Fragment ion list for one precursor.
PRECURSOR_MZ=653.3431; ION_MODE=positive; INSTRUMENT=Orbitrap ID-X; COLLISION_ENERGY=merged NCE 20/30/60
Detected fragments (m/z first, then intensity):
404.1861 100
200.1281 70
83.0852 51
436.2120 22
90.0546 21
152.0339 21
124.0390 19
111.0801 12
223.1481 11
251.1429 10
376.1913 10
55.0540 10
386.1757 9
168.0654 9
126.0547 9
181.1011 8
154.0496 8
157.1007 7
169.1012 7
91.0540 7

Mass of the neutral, [M+H]+ basis: 653.3431 - 1.0073 = 652.3358 Da
The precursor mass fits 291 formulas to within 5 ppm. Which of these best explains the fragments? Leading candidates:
C34H50F2N2O6S +0.1 ppm, 100%
C36H48N2O9 -0.2 ppm, 100%
C30H55ClFN4O4PS +0.6 ppm, 98%
Fragment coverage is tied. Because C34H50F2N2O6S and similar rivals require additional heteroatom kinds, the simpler C36H48N2O9 is chosen (-0.2 ppm; RDBE 14).
Sub-formulas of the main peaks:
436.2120 C26H30NO5+, loss of C10H19NO4
404.1861 C25H26NO4+, loss of C11H23NO5
376.1913 C24H26NO3+, loss of C12H23NO6
200.1281 C10H18NO3+, loss of C26H31NO6
124.0390 C6H6NO2+, loss of C30H43NO7
111.0801 C7H11O+, loss of C29H38N2O8
90.0546 C3H8NO2+, loss of C33H41NO7
83.0852 C6H11+, loss of C30H38N2O9
55.0540 C4H7+, loss of C32H42N2O9
Bond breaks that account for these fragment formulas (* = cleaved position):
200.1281 *OC(=O)C(C)NC(=O)C1CCCCC1
111.0801 *C(=O)C1CCCCC1
90.0546 *NC(C)C(=O)O*
83.0852 *C1CCCCC1
Structure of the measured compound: Hydroxymycotrienin A, C36H48N2O9, COC1C=CC=CC=CCC(OC(=O)C(C)NC(=O)C2CCCCC2)C(C)C(O)C(C)=CCCC2=C(O)C(=O)C=C(NC(=O)C1)C2=O.
Mirror-image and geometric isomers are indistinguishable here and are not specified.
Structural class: Carboxylic acids and derivatives
